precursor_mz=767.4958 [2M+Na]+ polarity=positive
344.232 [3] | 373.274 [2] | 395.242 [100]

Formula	C21H32N4O2
Groups	amide; secondary amine; piperidine; imidazole
Smiles	O=C(Cn1cnc2c1CCNC21CCOCC1)N1CCC(C2CCC2)CC1
Instrument	Bruker timsTOF Pro 2
Collision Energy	60 eV
Ccs	282.4
